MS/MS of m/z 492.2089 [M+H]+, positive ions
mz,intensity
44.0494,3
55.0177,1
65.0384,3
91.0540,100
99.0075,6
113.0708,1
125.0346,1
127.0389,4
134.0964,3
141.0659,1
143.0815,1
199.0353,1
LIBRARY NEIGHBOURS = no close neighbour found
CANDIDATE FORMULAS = C22H29N5O8 (0.0 ppm), C18H33F4N5O2S2 (+0.9 ppm), C15H31F6N5O4S (+3.1 ppm), C19H35ClN7O2PS (+3.5 ppm); 125 CHNOPSFCl formulas within 5 ppm
FORMULA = C22H29N5O8
FRAGMENTS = 127.0389 C6H7O3+, 99.0075 C4H3O3+, 91.0540 C7H7+
DIAGNOSTIC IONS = 91.0540 = benzyl/tropylium
SMILES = CCOC(=O)C=CC(=O)N(CC(N)=O)NC(=O)C(C)NC(=O)C(C)NC(=O)OCc1ccccc1
INSTRUMENT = Orbitrap ID-X
COLLISION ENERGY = 60% (normalized)
